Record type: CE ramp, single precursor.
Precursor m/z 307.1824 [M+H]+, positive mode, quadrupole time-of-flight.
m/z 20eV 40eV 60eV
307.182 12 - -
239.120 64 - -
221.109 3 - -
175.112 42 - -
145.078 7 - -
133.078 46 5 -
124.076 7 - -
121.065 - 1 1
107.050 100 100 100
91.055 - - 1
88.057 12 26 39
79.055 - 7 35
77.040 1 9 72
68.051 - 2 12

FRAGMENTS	239.120 C12H16FN2O2+, 133.078 C5H10FN2O+, 107.050 C7H7O+, 88.057 C4H7FN+, 68.051 C4H6N+
FORMULA	C17H23FN2O2
SMILES	O=C(NCc1ccccc1OC1CCCC1)C1CC(F)CN1
